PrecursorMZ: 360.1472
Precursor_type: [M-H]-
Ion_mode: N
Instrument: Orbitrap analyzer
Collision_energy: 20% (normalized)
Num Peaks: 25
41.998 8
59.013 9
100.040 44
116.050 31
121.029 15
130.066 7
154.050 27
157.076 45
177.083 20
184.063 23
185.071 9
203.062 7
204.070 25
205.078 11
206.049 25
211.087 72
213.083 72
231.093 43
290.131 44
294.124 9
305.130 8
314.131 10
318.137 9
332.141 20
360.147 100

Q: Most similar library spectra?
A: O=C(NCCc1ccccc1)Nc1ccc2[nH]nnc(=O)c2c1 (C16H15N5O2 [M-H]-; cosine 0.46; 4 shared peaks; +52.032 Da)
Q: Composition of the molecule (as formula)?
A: C17H20FN5O3
Q: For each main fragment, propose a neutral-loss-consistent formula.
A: 318.137 C15H17FN5O2-, 290.131 C15H17FN3O2-, 157.076 C10H9N2-, 154.050 C7H8NO3-, 121.029 C7H5O2-, 100.040 C4H6NO2-, 41.998 CNO-
Q: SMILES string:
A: C1(C(=O)Nc2nnn(Cc3ccccc3F)c2C)CC(O)CN1C(C)=O
